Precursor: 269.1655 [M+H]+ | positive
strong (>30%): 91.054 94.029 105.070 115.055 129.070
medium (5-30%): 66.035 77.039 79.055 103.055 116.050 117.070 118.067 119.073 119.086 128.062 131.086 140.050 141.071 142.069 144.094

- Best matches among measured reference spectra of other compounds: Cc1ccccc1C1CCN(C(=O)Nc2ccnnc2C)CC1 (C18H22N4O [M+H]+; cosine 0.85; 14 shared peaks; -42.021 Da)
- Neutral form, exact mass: 268.1576
- Candidate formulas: C17H20N2O (+2.5 ppm), C7H18F2N8O (+4.0 ppm), C7H21FN8S (-4.4 ppm); 13 CHNOPSFCl formulas within 10 ppm
- Which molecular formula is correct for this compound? C17H20N2O
- Structural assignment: Cc1ccccc1C1CC(C)N(C(=O)c2ccc[nH]2)C1
- Instrument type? Bruker timsTOF Pro 2
- Which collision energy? 60 eV
- Collision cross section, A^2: 166.9
